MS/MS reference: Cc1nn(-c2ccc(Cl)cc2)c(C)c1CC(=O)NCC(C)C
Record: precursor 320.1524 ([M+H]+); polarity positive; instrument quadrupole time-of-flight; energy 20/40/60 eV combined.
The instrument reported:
110.9998 5 C6H4Cl+
115.0544 7
143.0732 19
152.0263 9
177.0298 5
178.0420 16
183.0919 7 C12H11N2+
184.0993 5 C12H12N2+
219.0688 80 C12H12ClN2+
247.0635 6 C13H12ClN2O+
320.1531 100 C17H23ClN3O+
